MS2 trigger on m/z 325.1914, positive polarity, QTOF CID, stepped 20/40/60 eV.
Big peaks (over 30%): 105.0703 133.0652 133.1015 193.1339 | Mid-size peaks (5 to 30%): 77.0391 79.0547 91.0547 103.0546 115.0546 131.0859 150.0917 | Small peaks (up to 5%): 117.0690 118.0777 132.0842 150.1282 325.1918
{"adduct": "[M+H]+", "formula": "C20H24N2O2", "smiles": "Cc1ccc(CCNC(=O)NC2c3ccccc3CC2O)c(C)c1"}
